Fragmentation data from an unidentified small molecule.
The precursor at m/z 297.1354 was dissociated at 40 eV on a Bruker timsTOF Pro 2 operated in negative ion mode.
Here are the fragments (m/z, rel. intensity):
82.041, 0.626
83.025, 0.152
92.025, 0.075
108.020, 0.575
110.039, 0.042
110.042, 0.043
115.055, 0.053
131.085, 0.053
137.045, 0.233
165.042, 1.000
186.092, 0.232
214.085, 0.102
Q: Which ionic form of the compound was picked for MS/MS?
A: [M-H]-
Q: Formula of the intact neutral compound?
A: C16H18N4O2
Q: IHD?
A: 10
Q: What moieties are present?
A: amide; benzene ring; pyrazole
Q: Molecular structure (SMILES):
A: Cc1cccc(C2(C(=O)NCC(=O)Nc3cn[nH]c3)CC2)c1
Q: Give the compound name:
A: 2-{[1-(3-methylphenyl)cyclopropyl]formamido}-N-(1H-pyrazol-4-yl)acetamide
